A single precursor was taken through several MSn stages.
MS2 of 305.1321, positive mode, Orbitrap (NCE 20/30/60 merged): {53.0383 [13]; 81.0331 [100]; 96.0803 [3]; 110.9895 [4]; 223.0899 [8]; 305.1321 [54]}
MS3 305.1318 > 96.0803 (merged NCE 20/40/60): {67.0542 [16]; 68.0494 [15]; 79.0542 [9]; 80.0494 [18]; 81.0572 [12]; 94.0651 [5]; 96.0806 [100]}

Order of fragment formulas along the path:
C16H21N2O2S+ -(C10H11NO2S)-> C6H10N+
1. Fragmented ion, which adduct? [M+H]+
2. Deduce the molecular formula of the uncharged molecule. C16H20N2O2S
3. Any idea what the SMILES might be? O=C(NCC1CCN(Cc2ccco2)CC1)c1cccs1
